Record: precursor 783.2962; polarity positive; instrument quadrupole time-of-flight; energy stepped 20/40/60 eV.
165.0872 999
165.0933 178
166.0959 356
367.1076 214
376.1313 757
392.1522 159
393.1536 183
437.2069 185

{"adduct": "[2M+H]+", "formula": "C20H25NO5S", "fragments": "392.1522 C20H26NO5S+", "smiles": "COCC(NS(=O)(=O)c1ccc2c(c1)CC(C)(C)O2)c1cccc(OC)c1"}
